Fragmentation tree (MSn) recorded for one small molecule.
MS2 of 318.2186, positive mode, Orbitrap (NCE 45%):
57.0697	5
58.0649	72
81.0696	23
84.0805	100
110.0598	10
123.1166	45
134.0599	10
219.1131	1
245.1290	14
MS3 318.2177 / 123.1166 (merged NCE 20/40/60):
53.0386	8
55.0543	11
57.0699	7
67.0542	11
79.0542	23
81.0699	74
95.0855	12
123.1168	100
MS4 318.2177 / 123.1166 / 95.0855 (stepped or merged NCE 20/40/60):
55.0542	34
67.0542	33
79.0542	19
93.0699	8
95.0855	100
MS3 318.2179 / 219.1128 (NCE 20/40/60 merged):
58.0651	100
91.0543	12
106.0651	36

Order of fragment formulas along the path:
C18H28N3O2+, minus C9H13N3O2 gives C9H15+, minus C2H4 gives C7H11+
C18H28N3O2+, minus C6H13N gives C12H15N2O2+
Adduct	[M+H]+
Formula	C18H27N3O2
Class	Carboxylic acids and derivatives / Amino acids, peptides, and analogues
Smiles	Cc1ccc(NC(=O)C(=O)NC2CC(C)(C)NC(C)(C)C2)cc1
